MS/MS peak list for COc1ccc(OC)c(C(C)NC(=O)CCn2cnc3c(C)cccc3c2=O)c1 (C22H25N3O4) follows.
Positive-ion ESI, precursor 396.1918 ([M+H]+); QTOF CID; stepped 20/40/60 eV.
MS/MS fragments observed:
165.092,100 [C10H13O2+]
396.192,58 [C22H26N3O4+]
150.068,51
135.045,12 [C8H7O2+]
161.072,9 [C9H9N2O+]
105.071,9 [C8H9+]
215.083,8 [C12H11N2O2+]
135.081,4 [C9H11O+]
103.055,3 [C8H7+]
79.056,2 [C6H7+]
77.040,2 [C6H5+]
120.058,2
CCS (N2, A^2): 185.5
